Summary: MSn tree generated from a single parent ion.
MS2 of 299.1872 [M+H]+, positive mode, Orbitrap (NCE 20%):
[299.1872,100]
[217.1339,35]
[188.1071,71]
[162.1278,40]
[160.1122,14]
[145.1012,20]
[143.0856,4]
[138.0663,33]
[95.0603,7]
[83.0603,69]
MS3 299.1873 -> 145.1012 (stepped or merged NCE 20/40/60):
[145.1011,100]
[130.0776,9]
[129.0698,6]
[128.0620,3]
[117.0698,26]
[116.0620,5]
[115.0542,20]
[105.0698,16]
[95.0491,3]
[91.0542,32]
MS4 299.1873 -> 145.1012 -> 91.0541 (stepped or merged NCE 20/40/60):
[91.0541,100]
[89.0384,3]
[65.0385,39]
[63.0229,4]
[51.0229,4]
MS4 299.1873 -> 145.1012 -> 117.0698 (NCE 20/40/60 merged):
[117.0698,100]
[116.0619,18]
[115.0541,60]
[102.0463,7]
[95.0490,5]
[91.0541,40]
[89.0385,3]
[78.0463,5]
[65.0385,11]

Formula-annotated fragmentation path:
C17H23N4O+ -(C6H10N4O)-> C11H13+ -(C4H6)-> C7H7+
C17H23N4O+ -(C6H10N4O)-> C11H13+ -(C2H4)-> C9H9+
What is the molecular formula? C17H22N4O
Structure, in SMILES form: Cn1nccc1CNC(=O)N1CCC(Cc2ccccc2)C1
